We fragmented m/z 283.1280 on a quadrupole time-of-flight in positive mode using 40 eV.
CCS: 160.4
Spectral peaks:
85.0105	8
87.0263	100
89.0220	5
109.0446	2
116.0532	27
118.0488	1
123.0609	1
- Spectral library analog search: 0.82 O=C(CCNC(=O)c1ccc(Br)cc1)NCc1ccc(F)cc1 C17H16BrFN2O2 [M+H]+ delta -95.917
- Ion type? [M+H]+
- Neutral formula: C14H19FN2OS
- Note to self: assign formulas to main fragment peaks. 116.0532 C5H10NS+, 87.0263 C4H7S+, 85.0105 C4H5S+
- Identify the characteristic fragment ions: 109.0446 = fluorobenzyl
- Elucidated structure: c1cc(CC(CNC2CCSC2)C(N)=O)ccc1F
- What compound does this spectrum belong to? 2-[(4-fluorophenyl)methyl]-3-[(thiolan-3-yl)amino]propanamide
